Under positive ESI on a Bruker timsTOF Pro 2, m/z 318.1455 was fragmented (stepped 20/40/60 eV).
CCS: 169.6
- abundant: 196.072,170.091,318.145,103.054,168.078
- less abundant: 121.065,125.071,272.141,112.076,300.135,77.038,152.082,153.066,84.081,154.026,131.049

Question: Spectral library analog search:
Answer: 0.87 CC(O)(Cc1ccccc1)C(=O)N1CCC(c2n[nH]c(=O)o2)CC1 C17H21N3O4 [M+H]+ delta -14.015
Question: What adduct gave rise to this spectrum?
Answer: [M+H]+
Question: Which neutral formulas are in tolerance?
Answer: C16H19N3O4 (+2.1 ppm), C19H18F3N (-2.9 ppm), C11H25FNO6P (-6.7 ppm); 41 CHNOPSFCl formulas within 10 ppm
Question: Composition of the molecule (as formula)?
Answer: C16H19N3O4
Question: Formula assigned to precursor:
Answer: C16H20N3O4+
Question: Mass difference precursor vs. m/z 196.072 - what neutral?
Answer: C8H10O
Question: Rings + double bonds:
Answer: 9
Question: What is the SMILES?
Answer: O=C(C(O)Cc1ccccc1)N1CCC(c2n[nH]c(=O)o2)CC1
